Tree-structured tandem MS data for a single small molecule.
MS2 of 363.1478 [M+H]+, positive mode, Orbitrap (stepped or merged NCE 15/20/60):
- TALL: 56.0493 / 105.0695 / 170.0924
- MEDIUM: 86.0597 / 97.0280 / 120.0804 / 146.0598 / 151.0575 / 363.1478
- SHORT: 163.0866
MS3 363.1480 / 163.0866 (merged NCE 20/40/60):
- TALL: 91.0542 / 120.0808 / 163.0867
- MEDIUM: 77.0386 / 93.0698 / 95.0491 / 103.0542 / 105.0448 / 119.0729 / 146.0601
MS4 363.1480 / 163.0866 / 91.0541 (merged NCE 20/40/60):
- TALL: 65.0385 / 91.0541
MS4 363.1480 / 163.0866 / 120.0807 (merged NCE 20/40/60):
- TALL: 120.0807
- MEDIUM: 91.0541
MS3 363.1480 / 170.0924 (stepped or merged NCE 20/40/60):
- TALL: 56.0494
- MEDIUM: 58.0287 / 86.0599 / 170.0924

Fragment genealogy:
C17H23N4O3S+, minus C8H12N2O2S gives C9H11N2O+, minus C2H4N2O gives C7H7+
C17H23N4O3S+, minus C8H12N2O2S gives C9H11N2O+, minus CHNO gives C8H10N+
C17H23N4O3S+, minus C10H11NOS gives C7H12N3O2+
FORMULA	C17H22N4O3S
SMILES	CSCc1cccc(CNC(=O)NC2CCOC2c2nc(C)no2)c1
NAME	rac-3-[(2R,3S)-2-(3-methyl-1,2,4-oxadiazol-5-yl)oxolan-3-yl]-1-({3-[(methylsulfanyl)methyl]phenyl}methyl)urea
